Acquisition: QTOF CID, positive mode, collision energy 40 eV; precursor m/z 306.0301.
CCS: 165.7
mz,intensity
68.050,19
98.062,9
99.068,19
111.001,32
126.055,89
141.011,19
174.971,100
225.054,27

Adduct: [M+H]+
Formula: C12H13Cl2NO4
Smiles: CC(CNC(=O)COc1ccc(Cl)cc1Cl)C(=O)O
